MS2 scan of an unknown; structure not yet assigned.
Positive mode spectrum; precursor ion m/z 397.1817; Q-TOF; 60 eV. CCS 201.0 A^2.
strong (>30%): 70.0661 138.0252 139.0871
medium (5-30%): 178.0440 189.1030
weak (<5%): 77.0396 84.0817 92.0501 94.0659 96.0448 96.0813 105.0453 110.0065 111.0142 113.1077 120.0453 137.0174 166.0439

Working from [M+H]+: M = 397.1817 - 1.0073 = 396.1744 Da.
We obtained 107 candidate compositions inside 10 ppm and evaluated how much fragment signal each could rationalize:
C17H25FN6O2S +0.1 ppm, 80%
C16H27ClF2N4O3 +1.1 ppm, 70%
C18H29N4O2PS -1.2 ppm, 81%
C19H29ClN4OS -1.6 ppm, 81%
C20H24N6OS +3.0 ppm, 80%
Tied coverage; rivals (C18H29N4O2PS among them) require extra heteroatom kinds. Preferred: C20H24N6OS, +3.0 ppm, RDBE 12.
Given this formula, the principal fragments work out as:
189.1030 C11H13N2O+, loss of C9H12N4S
178.0440 C8H8N3S+, loss of C12H17N3O
139.0871 C7H11N2O+, loss of C13H14N4S
138.0252 C6H6N2S+, loss of C14H19N4O
111.0142 C5H5NS+, loss of C15H20N5O
96.0813 C6H10N+, loss of C14H15N5OS
70.0661 C4H8N+, loss of C16H17N5OS
Rough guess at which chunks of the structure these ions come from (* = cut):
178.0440 *Cc1nc(-c2cnn(C)c2)cs1
139.0871 *CN1CCC(NC(*)=O)CC1
96.0813 *CN1CCC(*)CC1
Solution: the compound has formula C20H24N6OS and SMILES Cn1cc(-c2csc(CN3CCC(NC(=O)Nc4ccccc4)CC3)n2)cn1.
